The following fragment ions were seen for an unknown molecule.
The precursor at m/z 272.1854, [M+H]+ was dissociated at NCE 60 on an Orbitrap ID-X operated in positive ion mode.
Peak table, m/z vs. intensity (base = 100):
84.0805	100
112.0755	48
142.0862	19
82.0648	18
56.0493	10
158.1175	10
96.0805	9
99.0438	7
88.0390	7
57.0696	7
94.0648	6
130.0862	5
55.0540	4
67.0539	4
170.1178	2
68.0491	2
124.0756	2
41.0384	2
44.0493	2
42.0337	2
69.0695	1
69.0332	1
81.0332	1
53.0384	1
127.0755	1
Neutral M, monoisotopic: 271.1784. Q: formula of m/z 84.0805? C5H10N+. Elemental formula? C14H25NO4. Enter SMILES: CCOC(=O)C1CCN(C(=O)COC(C)CC)CC1.
